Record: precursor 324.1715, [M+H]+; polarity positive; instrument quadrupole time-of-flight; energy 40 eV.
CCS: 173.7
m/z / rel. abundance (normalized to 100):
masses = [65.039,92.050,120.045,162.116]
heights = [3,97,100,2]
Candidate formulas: C13H27Cl2N5 (-0.4 ppm), C19H21N3O2 (+2.6 ppm), C16H22F5N (-9.3 ppm); 29 CHNOPSFCl formulas within 10 ppm. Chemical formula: C19H21N3O2. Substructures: amide, benzene ring, pyridine. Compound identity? 1-[3-methyl-5-(2-methylpyridine-3-carbonyl)-2,3,4,5-tetrahydro-1H-1,5-benzodiazepin-1-yl]ethan-1-one. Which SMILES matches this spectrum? c1ccc(C(=O)N2CC(C)CN(C(C)=O)c3ccccc32)c(C)n1.
